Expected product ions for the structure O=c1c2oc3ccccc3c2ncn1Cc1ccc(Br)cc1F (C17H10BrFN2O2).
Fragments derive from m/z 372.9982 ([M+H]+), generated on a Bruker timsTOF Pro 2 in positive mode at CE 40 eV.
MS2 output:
strong (>30%): 186.9558
medium (5-30%): 108.0373
Collision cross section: 176.9
